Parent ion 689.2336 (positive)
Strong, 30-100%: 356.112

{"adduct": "[2M+Na]+", "formula": "C18H15N5O2", "fragments": "356.112 C18H15N5NaO2+", "instrument": "Bruker timsTOF Pro 2", "collision_energy": "20 eV", "ccs": "247.3"}
